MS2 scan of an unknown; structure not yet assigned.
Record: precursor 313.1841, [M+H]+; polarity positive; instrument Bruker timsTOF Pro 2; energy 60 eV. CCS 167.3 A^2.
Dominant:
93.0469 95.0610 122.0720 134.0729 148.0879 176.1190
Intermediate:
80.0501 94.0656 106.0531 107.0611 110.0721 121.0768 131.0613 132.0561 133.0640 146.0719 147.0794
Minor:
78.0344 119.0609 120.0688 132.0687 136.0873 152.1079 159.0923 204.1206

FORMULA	C15H22F2N4O
GROUPS	amide, piperidine
SMILES	Cc1ccc(N2CCCC(NC(=O)C(C)(C)C(F)F)C2)nn1
NAME	3,3-difluoro-2,2-dimethyl-N-[1-(6-methylpyridazin-3-yl)piperidin-3-yl]propanamide
